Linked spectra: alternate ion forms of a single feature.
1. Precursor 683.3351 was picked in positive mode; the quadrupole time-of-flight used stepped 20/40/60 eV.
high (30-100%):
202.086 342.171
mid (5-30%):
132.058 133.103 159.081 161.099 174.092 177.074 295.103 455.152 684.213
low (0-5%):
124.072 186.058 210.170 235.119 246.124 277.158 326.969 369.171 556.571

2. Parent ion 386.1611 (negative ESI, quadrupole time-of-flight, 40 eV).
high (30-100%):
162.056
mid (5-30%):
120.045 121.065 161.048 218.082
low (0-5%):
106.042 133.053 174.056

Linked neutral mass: 341.1639 from 683.3351 as [2M+H]+; 341.1629 from 386.1611 as [M+HCOO]-
FORMULA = C20H23NO4
FRAGMENTS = from the [2M+H]+ precursor, 342.171 C20H24NO4+, 174.092 C11H12NO+, 159.081 C11H11O+, 133.103 C10H13+, 132.058 C9H8O+
NAME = 7-[3-(3-ethylphenoxy)-2-hydroxypropoxy]-1,2,3,4-tetrahydroquinolin-2-one
SMILES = CCc1cccc(OCC(O)COc2ccc3c(c2)NC(=O)CC3)c1
